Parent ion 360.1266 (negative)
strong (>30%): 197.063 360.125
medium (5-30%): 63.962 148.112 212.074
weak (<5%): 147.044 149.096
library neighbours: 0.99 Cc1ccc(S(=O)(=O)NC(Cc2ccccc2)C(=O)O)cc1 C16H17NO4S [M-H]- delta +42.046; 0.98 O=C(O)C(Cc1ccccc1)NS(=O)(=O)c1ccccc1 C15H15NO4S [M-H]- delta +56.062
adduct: [M-H]-
formula: C19H23NO4S
precursor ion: C19H22NO4S-
fragments: 212.074 C10H14NO2S-; 197.063 C10H13O2S-; 63.962 O2S-
smiles: c1(C(C)(C)C)ccc(S(=O)(=O)NC(Cc2ccccc2)C(=O)O)cc1
instrument: Orbitrap ID-X
collision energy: NCE 20/30/60 merged
